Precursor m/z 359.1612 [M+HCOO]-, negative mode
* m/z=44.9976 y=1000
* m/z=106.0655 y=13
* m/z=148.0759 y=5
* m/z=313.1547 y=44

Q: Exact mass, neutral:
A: 314.1630
Q: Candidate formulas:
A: C18H22N2O3 (-0.1 ppm), C9H24FN6O3P (-0.5 ppm), C8H20F2N8O3 (+1.1 ppm), C14H26F3O2P (+2.4 ppm), C11H19FN8O2 (+4.8 ppm); 17 CHNOPSFCl formulas within 5 ppm
Q: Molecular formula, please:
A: C18H22N2O3
Q: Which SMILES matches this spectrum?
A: COc1ccccc1C(CNC(=O)Nc1cccc(C)c1)OC
Q: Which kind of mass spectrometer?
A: Orbitrap ID-X
Q: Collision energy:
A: 15% (normalized)
